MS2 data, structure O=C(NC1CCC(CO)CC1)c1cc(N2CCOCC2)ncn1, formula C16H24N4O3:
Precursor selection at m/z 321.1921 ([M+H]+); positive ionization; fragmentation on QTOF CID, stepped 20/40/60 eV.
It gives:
          MZ    abundance   assignment
     67.0550            2        C5H7+
     93.0454            3
     95.0863           10       C7H11+
    137.0716           77
    191.0933            8    C9H11N4O+
    209.1040           48   C9H13N4O2+
    321.1934          100  C16H25N4O3+
